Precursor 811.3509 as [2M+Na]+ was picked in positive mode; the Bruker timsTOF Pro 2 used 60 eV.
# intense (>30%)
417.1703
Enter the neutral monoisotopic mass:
394.1805
Best-fit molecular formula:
C22H23FN4O2
What's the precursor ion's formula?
C44H46F2N8NaO4+
Give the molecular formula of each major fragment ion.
417.1703 C22H23FN4NaO2+
